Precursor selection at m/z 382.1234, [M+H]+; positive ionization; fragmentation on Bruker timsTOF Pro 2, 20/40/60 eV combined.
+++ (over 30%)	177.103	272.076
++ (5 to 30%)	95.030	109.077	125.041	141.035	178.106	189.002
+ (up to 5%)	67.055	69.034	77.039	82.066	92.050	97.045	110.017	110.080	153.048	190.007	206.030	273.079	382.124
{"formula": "C17H20FN3O4S", "smiles": "COc1ccc(S(=O)(=O)NC2(c3noc(C4CC4)n3)CCCC2)cc1F"}
